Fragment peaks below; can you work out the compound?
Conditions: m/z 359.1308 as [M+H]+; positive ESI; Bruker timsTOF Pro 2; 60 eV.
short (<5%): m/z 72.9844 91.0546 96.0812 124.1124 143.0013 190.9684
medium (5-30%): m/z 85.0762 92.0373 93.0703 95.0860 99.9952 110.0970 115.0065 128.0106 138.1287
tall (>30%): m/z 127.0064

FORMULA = C15H23ClN4O2S
SMILES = CN1CCN(S(=O)(=O)c2cc(Cl)cnc2N)C2(CCCCC2)C1
